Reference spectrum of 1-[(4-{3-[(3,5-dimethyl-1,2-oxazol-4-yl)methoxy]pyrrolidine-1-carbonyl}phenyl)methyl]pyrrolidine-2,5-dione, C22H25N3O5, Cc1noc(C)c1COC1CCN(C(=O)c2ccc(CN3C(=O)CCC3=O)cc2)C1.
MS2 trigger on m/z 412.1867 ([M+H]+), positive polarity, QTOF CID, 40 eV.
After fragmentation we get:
strong (>30%): 303.134 [C16H19N2O4+] 216.066 [C12H10NO3+] 110.061 [C6H8NO+]
medium (5-30%): 285.123 [C16H17N2O3+] 204.102 [C12H14NO2+] 68.050 [C4H6N+]
weak (<5%): 186.093 [C12H12NO+] 176.107 [C11H14NO+]
CCS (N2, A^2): 190.2
